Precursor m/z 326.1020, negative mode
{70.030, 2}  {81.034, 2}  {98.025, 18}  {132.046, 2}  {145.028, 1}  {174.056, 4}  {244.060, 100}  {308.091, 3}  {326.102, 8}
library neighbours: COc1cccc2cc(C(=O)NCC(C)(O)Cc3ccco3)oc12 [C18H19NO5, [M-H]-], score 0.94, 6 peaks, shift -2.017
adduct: [M-H]-
candidate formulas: C11H14FN7O4 (+0.4 ppm), C11H22NO8P (+3.0 ppm), C16H16F3NO3 (+3.2 ppm), C14H13N7O3 (+3.9 ppm), C12H15F2N7S (+4.6 ppm); 29 CHNOPSFCl formulas within 5 ppm
formula: C16H16F3NO3
smiles: CC(O)(CNC(=O)c1ccccc1C(F)(F)F)Cc1ccco1
instrument: Orbitrap ID-X
collision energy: NCE 20
